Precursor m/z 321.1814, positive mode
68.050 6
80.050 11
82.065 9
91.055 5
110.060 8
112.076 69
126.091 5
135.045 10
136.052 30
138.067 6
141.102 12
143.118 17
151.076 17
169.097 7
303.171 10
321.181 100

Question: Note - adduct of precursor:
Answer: [M+H]+
Question: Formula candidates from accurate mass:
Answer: C10H24N8O2S (-0.5 ppm), C17H24N2O4 (+1.6 ppm), C14H25FN2O5 (-2.0 ppm), C15H21FN6O (-6.1 ppm), C17H24F4O (-6.9 ppm); 27 CHNOPSFCl formulas within 10 ppm
Question: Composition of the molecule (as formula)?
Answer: C17H24N2O4
Question: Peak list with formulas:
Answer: 151.076 C9H11O2+, 143.118 C7H15N2O+, 141.102 C7H13N2O+, 136.052 C8H8O2+, 112.076 C6H10NO+
Question: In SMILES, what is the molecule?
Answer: COc1cc(C)ccc1OCC(=O)N1CC2OCCN(C)C2C1
Question: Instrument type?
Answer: Bruker timsTOF Pro 2
Question: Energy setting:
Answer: stepped 20/40/60 eV
Question: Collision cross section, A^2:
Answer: 175.8
